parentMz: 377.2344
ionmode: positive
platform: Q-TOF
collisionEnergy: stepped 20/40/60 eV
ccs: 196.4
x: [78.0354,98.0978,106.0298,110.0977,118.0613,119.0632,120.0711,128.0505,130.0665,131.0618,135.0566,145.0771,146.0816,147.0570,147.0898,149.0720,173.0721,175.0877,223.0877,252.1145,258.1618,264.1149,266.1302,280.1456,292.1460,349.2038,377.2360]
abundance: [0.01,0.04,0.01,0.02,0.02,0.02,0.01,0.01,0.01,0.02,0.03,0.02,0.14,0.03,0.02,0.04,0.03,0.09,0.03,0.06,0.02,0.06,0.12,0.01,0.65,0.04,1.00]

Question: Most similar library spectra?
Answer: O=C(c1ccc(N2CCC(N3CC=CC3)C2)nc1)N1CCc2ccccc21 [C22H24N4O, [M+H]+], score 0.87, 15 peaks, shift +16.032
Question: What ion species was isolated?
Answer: [M+H]+
Question: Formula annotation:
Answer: C23H28N4O
Question: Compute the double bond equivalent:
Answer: 12
Question: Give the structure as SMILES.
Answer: C1Cc2ccccc2N1C(=O)c1ccc(N2CCC(N3CCCCC3)C2)nc1
